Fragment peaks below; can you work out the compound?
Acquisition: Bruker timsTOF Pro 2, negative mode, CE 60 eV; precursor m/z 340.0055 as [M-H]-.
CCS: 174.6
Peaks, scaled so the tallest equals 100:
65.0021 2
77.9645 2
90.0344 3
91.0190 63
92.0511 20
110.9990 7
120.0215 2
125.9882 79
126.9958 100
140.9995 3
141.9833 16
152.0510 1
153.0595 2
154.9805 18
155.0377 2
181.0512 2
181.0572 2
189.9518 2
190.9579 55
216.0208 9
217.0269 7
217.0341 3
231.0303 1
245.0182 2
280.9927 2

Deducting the [M-H]- adduct from the precursor gives 340.0055 + 1.0073 = 341.0128 Da.
Mass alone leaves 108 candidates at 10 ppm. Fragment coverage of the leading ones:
C9H9F2N3O7S -0.4 ppm, 100%
C14H12ClNO5S +0.9 ppm, 100%
C13H12NO6PS +1.4 ppm, 100%
C7H7Cl2F2N9O +2.7 ppm, 100%
C12H11N3O5S2 -3.6 ppm, 100%
Coverage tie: C14H12ClNO5S and C12H11N3O5S2. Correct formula C14H12ClNO5S, mass error +0.9 ppm, RDBE 9.
Diagnostic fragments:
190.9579 C6H4ClO3S-, loss of C8H7NO2
154.9805 C6H3O3S-, loss of C8H8ClNO2
126.9958 C6H4ClO-, loss of C8H7NO4S
92.0511 C6H6N-, loss of C8H5ClO5S
91.0190 C6H3O-, loss of C8H8ClNO4S
Record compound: 3-(4-chloro-3-methoxybenzenesulfonamido)benzoic acid [C14H12ClNO5S] O=C(O)c1cccc(NS(=O)(=O)c2ccc(Cl)c(OC)c2)c1
Isomers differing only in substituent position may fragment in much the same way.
